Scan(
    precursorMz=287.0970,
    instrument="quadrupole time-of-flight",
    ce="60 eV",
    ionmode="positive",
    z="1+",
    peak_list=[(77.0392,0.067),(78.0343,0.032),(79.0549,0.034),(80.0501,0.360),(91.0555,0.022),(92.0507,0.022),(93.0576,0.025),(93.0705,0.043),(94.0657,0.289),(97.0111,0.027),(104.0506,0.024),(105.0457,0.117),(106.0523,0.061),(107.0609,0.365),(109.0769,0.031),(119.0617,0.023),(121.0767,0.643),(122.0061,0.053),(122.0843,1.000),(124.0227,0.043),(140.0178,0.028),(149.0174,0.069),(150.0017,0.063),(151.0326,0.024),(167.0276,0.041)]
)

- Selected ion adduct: [M+H]+
- Formula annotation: C14H14N4OS
- Elucidated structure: Cc1cc(Cn2cnc3c(C)csc3c2=O)c(C)nn1
- Which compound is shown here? 3-[(3,6-dimethylpyridazin-4-yl)methyl]-7-methyl-3H,4H-thieno[3,2-d]pyrimidin-4-one
